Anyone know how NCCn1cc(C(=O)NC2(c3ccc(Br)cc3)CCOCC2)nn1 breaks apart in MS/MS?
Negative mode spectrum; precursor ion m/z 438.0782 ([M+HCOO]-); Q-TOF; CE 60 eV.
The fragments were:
78.919/999 Br-
95.025/397 C4H3N2O-
109.042/222 C5H5N2O-
CCS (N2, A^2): 195.6
